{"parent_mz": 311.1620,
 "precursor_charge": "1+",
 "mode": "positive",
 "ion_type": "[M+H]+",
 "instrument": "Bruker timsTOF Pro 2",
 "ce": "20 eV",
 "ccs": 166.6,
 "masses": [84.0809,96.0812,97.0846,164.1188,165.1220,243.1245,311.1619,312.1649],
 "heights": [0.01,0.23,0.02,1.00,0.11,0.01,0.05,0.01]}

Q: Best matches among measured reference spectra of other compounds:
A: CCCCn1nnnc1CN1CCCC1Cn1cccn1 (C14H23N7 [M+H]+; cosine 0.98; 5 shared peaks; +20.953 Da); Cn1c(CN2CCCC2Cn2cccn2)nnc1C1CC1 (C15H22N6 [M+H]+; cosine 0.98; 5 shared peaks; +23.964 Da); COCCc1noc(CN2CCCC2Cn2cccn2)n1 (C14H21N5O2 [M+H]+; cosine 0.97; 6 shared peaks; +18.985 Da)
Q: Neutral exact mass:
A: 310.1542
Q: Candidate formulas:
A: C16H18N6O (+1.7 ppm), C10H20F2N6O3 (-5.7 ppm), C13H22N6OS (-9.2 ppm); 32 CHNOPSFCl formulas within 10 ppm
Q: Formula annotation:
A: C16H18N6O
Q: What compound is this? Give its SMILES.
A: c1ccc(-c2noc(CN3CCCC3Cn3cccn3)n2)nc1
